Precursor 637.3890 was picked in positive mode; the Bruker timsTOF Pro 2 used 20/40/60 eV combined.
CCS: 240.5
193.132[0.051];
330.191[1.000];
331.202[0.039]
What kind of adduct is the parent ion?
[2M+Na]+
Which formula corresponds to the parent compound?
C15H25N5O2
Suggested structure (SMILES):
CCCC(=O)N1CCCN(C(=O)Nc2cc(C)nn2C)CC1
Exam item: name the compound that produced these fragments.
4-butanoyl-N-(1,3-dimethyl-1H-pyrazol-5-yl)-1,4-diazepane-1-carboxamide
